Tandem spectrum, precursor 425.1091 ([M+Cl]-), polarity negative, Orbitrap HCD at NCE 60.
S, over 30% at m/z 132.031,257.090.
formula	C15H18N8O5
fragments	132.031 C5H2N5-
class	Purine nucleosides
smiles	CNC(=O)c1cnn(-c2nc(N)c3ncn(C4OC(CO)C(O)C4O)c3n2)c1
name	Regadenoson
